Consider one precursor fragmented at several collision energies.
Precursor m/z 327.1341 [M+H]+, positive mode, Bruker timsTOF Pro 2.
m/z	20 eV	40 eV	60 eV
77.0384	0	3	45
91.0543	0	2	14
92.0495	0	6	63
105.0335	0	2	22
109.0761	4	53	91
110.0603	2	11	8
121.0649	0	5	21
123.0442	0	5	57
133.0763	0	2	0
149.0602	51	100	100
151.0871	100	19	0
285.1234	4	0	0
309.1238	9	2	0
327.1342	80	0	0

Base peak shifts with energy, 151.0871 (C8H11N2O+) first, then 149.0602 (C9H9O2+) at the top of the ramp.
Q: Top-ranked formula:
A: C18H18N2O4
Q: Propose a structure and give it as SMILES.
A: CC(=O)Nc1cccc(NC(=O)Cc2ccc3c(c2)OCCO3)c1
